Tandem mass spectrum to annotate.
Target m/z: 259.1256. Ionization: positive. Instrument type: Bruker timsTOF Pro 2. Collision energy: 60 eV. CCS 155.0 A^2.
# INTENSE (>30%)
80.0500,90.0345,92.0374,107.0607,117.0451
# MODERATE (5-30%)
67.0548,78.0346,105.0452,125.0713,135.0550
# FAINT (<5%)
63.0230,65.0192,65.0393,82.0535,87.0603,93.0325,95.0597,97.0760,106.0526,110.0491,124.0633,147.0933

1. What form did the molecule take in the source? [M+H]+
2. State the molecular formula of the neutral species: C12H16F2N2O2
3. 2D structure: Cc1ccc(NC(=O)C(C)(C)CC(F)F)c(O)n1
